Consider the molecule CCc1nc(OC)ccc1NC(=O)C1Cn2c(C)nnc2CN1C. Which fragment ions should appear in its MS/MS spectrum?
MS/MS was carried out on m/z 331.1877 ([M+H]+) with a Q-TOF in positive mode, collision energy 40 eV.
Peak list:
5 to 30%: [84.057	110.071	96.056	136.077	153.103	138.079	125.083	207.114	331.189	165.103	139.098]
over 30%: [151.098]
